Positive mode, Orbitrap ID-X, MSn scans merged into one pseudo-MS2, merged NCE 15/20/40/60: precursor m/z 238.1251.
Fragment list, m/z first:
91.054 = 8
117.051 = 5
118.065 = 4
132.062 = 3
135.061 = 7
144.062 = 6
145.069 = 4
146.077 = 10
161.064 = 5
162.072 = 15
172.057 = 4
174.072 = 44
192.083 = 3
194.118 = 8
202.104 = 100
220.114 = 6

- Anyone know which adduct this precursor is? [M+H]+
- what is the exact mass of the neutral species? 237.1172
- What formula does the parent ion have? C11H17BNO4+
- Main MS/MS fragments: 220.114 C11H15BNO3+; 202.104 C11H13BNO2+; 194.118 C11H16NO2+; 174.072 C9H9BNO2+; 162.072 C8H9BNO2+; 146.077 C8H9BNO+; 135.061 C7H8BO2+; 91.054 C7H7+
- Fragment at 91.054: C7H7+
- Which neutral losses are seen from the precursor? H2O (water) to 220.114; H4O2 (two waters) to 202.104
- Which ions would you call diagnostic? 91.054 = benzyl/tropylium
- Assigned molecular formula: C11H16BNO4
- Double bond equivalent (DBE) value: 5
- Compound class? Benzenoids > Phenol ethers
- What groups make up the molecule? alcohol, primary amine, benzene ring
- Any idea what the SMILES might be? NCC1OB(O)c2c(OCCCO)cccc21
- Compound: Epetraborole
